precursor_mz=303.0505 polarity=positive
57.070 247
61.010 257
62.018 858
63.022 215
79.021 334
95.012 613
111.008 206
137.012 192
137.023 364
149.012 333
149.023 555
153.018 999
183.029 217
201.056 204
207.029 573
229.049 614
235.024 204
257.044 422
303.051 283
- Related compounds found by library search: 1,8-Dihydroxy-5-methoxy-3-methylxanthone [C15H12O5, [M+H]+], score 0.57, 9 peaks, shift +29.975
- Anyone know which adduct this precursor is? [M+H]+
- Uncharged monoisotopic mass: 302.0427
- Which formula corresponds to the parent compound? C15H10O7
- Identify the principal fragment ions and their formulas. 257.044 C14H9O5+; 153.018 C7H5O4+; 149.023 C8H5O3+
- Identify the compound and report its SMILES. c12cc(O)cc(O)c1c(=O)c(O)c(-c1c(O)cccc1O)o2
- Name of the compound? Viscidulin I
- MS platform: Orbitrap ID-X
- Collision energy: NCE 45
